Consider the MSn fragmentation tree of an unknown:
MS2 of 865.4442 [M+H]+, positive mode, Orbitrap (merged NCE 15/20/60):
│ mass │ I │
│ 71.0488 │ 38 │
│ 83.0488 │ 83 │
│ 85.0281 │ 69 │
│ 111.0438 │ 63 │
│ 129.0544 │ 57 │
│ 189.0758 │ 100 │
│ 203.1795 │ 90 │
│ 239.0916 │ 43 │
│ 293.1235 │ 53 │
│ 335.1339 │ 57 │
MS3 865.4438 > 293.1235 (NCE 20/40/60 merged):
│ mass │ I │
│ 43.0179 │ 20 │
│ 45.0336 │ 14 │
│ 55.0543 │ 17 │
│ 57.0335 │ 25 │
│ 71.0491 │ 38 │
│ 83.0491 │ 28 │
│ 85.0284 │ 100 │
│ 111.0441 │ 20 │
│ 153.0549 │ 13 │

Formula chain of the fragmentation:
C41H69O19+ -(C29H48O11)-> C12H21O8+
{"formula": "C41H68O19", "class": "Prenol lipids / Terpene glycosides", "smiles": "C=CC(C)(O)CCC=C(C)CCC=C(C)COC1OC(C)C(OC2OC(C)C(OC3OC(C)C(OC4OC(C)C(OC(C)=O)C(O)C4O)C(O)C3O)C(O)C2O)C(O)C1O"}
